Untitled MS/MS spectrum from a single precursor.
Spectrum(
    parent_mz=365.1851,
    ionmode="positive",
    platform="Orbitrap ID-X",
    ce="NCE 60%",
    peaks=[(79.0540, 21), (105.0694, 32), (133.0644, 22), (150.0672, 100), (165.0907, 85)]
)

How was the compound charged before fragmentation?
[M+H]+
Which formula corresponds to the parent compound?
C22H24N2O3
What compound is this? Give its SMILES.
COc1ccc(CCn2c(C)nc(=O)c(-c3ccccc3)c2C)cc1OC
